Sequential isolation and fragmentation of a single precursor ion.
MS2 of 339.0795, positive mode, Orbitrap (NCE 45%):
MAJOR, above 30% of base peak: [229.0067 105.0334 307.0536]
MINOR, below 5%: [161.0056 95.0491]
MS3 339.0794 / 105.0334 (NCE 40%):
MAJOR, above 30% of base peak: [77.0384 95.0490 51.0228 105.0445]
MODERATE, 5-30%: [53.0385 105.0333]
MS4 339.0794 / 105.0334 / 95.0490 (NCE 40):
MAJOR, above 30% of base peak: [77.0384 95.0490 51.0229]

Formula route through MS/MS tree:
C18H15N2O3S+, minus C11H10N2O2S gives C7H5O+
adduct: [M+H]+
formula: C18H14N2O3S
smiles: COC(=O)Nc1nc(-c2ccccc2)c(C(=O)c2ccccc2)s1
